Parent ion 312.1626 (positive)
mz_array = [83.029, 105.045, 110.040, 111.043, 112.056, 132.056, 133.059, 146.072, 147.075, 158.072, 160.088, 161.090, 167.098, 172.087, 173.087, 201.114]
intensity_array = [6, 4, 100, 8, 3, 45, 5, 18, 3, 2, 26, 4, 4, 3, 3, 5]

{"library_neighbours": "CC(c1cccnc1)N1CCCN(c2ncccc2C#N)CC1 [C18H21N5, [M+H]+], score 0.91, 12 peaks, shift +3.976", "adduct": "[M+H]+", "neutral_mass": "311.1546", "formula": "C17H18FN5", "precursor_ion": "C17H19FN5+", "fragments": "201.114 C11H13N4+; 160.088 C9H10N3+; 146.072 C8H8N3+; 132.056 C7H6N3+; 110.040 C6H5FN+", "smiles": "N#Cc1cccnc1N1CCCN(Cc2ccc(F)nc2)CC1", "instrument": "Bruker timsTOF Pro 2", "collision_energy": "40 eV", "ccs": "169.6"}
